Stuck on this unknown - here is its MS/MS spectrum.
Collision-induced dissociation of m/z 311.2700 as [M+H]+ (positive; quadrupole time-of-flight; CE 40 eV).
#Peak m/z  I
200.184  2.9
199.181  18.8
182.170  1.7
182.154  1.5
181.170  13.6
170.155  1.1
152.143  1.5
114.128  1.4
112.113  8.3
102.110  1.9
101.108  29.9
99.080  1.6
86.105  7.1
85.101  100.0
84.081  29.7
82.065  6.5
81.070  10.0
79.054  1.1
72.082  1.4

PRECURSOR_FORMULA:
C18H35N2O2+
Can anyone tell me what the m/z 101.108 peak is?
C5H13N2+
Neutral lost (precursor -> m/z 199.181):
C7H12O
Which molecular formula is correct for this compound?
C18H34N2O2
From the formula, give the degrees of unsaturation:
3
Structure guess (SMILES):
CC(C)CCC(=O)NCC1CCN(C(=O)C(C)(C)C(C)C)C1
Which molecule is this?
4-methyl-N-{[1-(2,2,3-trimethylbutanoyl)pyrrolidin-3-yl]methyl}pentanamide
